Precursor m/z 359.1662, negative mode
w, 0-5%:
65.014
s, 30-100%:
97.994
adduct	[M-H]-
candidate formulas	C17H24N6OS (+0.7 ppm), C14H25FN6O2S (-2.5 ppm), C11H26F2N6O3S (-5.7 ppm), C21H28O3S (-6.8 ppm); 66 CHNOPSFCl formulas within 10 ppm
formula	C17H24N6OS
rdbe	9
smiles	CC(C)(C)c1ncc(NC(=O)N2CCC(Nc3nccs3)CC2)cn1
name	N-(2-tert-butylpyrimidin-5-yl)-4-[(1,3-thiazol-2-yl)amino]piperidine-1-carboxamide
instrument	Bruker timsTOF Pro 2
collision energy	60 eV
ccs	207.2
